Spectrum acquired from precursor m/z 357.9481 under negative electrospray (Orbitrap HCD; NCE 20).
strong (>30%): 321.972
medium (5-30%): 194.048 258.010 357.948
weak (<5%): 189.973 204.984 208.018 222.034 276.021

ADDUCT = [M-H]-
FORMULA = C9H11Cl2N3O4S2
NAME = methyclothiazide
SMILES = CN1C(CCl)Nc2cc(Cl)c(S(N)(=O)=O)cc2S1(=O)=O
